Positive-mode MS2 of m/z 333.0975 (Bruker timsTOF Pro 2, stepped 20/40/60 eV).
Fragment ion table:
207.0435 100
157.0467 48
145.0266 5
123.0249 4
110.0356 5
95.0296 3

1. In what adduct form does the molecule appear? [M+H]+
2. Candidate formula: C13H12F4N4O2
3. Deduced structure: COc1ccc(C(NC(=O)Nc2cc[nH]n2)C(F)(F)F)cc1F
